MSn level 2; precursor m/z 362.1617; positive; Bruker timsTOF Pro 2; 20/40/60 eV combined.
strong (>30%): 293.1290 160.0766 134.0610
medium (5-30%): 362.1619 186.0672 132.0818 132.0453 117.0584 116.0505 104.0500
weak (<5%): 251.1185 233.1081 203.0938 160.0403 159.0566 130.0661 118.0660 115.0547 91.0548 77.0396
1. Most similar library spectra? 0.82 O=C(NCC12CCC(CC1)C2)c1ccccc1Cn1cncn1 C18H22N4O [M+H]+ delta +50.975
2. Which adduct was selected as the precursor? [M+H]+
3. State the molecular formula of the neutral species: C20H19N5O2
4. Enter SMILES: O=C(NC1CC(=O)N(c2ccccc2)C1)c1ccccc1Cn1cncn1
